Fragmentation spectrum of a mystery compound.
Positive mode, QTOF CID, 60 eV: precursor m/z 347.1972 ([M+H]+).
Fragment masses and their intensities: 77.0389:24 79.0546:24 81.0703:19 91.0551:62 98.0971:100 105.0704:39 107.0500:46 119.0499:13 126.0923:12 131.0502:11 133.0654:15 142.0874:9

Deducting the [M+H]+ adduct from the precursor gives 347.1972 - 1.0073 = 346.1899 Da.
For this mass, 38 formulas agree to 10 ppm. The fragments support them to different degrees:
C12H26N8O2S -0.1 ppm, 97%
C19H26N2O4 +1.9 ppm, 100%
C17H23FN6O -5.2 ppm, 98%
C15H22N8O2 +9.7 ppm, 100%
Same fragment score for C19H26N2O4 and C15H22N8O2; reported formula C19H26N2O4 (error +1.9 ppm, RDBE 8).
Subformula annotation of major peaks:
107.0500 C7H7O+, loss of C12H20N2O3
105.0704 C8H9+, loss of C11H18N2O4
98.0971 C6H12N+, loss of C13H15NO4
91.0551 C7H7+, loss of C12H20N2O4; benzyl/tropylium
81.0703 C6H9+, loss of C13H18N2O4
79.0546 C6H7+, loss of C13H20N2O4
77.0389 C6H5+, loss of C13H22N2O4; phenyl
Cleaved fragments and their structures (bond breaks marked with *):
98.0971 *C1CC(C)CN(*)C1
91.0551 *Cc1ccccc1*
79.0546 *c1ccccc1*
77.0389 *c1ccccc1*
Match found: C19H26N2O4 / CC1CC(C(=O)O)CN(C(=O)NCc2ccccc2OCC2CC2)C1
